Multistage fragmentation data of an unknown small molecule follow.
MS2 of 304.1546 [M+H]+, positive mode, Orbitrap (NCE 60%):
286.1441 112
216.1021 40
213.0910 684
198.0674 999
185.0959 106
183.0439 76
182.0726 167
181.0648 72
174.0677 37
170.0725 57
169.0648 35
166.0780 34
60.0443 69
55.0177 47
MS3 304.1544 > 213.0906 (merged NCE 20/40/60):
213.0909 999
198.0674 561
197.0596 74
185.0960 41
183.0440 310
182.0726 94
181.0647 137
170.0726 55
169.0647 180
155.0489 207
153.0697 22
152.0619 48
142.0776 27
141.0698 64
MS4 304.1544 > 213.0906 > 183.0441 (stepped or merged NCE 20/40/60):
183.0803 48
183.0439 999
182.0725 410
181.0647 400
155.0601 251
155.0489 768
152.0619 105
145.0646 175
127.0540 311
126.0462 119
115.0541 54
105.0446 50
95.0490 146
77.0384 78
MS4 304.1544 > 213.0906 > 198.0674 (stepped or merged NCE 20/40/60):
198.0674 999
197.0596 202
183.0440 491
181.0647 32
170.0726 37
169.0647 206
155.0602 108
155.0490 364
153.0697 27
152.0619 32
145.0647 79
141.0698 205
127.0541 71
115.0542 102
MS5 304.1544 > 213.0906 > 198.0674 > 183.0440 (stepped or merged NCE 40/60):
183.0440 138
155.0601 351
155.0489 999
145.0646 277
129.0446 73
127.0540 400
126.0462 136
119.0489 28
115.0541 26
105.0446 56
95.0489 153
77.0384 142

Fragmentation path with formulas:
C17H22NO4+ -(C3H9NO2)-> C14H13O2+ -(C2H6)-> C12H7O2+
C17H22NO4+ -(C3H9NO2)-> C14H13O2+ -(CH3)-> C13H10O2+ -(CH3)-> C12H7O2+
Anyone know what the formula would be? C17H21NO4. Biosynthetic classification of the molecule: Alkaloids; Tyrosine alkaloids; Amarylidaceae alkaloids. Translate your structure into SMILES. COc1ccc2c3c1OC1CC(O)C=CC31CC[N+](C)([O-])C2. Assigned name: Galanthamine N-Oxide. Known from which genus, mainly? Lycoris.
